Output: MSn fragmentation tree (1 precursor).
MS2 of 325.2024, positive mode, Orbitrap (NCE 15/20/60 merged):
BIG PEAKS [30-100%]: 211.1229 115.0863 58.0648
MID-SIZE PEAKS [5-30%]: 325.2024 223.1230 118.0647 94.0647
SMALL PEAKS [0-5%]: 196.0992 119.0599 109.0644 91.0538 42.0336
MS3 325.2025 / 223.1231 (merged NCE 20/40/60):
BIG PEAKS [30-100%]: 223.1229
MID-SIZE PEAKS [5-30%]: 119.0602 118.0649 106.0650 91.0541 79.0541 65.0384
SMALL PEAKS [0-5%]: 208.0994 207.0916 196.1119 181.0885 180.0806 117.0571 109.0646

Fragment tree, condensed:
C19H25N4O+, minus C4H10N2O gives C15H15N2+
{"adduct": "[M+H]+", "formula": "C19H24N4O", "smiles": "c1(C)ccc(-n2cc(C3=CCN(CC(=O)NCC)CC3)cn2)cc1"}
